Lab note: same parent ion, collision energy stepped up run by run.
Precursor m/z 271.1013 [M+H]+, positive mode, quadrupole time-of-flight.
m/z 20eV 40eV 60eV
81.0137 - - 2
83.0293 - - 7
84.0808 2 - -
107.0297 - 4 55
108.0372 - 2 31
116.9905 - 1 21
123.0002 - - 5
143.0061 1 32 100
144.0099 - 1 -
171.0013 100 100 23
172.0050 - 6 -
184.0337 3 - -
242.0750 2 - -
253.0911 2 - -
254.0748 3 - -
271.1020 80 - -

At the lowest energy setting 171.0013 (C8H5ClFO+) is the base peak; at the highest, 143.0061 (C7H5ClF+) is.
1. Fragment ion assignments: 171.0013 C8H5ClFO+; 143.0061 C7H5ClF+; 108.0372 C7H5F+; 107.0297 C7H4F+
2. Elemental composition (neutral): C13H16ClFN2O
3. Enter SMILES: Clc1cc(F)c(C)cc1C(=O)N1CCC(CN)C1
